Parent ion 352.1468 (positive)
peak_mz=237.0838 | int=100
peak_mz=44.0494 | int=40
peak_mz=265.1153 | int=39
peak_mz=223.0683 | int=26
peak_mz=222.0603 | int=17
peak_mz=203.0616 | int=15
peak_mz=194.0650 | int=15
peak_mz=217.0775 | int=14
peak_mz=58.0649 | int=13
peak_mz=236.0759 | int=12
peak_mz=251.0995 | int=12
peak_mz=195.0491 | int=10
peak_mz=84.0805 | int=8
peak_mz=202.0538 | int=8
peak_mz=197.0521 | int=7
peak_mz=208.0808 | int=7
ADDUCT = [M+H]+
FORMULA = C17H19F2N3O3
PRECURSOR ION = C17H20F2N3O3+
FRAGMENTS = 265.1153 C14H15F2N2O+; 237.0838 C12H11F2N2O+; 44.0494 C2H6N+
NAME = lomefloxacin
SMILES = CCn1cc(C(=O)O)c(=O)c2cc(F)c(N3CCNC(C)C3)c(F)c21
INSTRUMENT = Orbitrap ID-X
COLLISION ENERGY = NCE 60
